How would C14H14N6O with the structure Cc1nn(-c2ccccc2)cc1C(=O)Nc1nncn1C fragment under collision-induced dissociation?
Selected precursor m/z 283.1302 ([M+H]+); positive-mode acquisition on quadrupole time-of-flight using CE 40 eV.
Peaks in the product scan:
strong (>30%): 185.0714 [C11H9N2O+]
medium (5-30%): 116.0498 144.0447
weak (<5%): 142.0526 [C9H6N2+] 128.0625 130.0665 145.0502 157.0758 [C10H9N2+]
CCS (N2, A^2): 168.6
